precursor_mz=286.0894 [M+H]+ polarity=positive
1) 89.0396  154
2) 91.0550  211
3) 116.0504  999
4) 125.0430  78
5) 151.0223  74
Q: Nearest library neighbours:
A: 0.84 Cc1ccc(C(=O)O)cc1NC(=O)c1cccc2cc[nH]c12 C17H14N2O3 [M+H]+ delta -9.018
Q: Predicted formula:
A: C16H15NO2S
Q: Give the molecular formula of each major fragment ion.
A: 151.0223 C8H7OS+, 125.0430 C7H9S+, 116.0504 C8H6N+, 91.0550 C7H7+, 89.0396 C7H5+
Q: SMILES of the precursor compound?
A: Cc1ccc(C)c(S(=O)(=O)Cc2ccc(C#N)cc2)c1
Q: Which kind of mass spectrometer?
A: Bruker timsTOF Pro 2
Q: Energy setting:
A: 40 eV
Q: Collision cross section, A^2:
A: 167.6
